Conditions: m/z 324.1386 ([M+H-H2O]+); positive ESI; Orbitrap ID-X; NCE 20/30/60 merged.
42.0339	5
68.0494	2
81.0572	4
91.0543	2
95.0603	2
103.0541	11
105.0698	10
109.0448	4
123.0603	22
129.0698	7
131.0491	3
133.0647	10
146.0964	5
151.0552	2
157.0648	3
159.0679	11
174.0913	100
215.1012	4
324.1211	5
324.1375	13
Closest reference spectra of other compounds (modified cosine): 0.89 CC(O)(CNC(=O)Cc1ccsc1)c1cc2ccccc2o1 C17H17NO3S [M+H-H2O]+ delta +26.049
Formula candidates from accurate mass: C14H21FN5O2P (+0.6 ppm), C23H19NO2 (+0.9 ppm), C17H25Cl2N3 (-1.9 ppm), C13H17F2N7O2 (+2.1 ppm), C20H20FNO3 (-2.4 ppm); 28 CHNOPSFCl formulas within 5 ppm
Molecular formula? C20H20FNO3
Peaks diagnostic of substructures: 109.0448 = fluorobenzyl
Predicted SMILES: CC(O)(CNC(=O)CCc1ccccc1F)c1cc2ccccc2o1
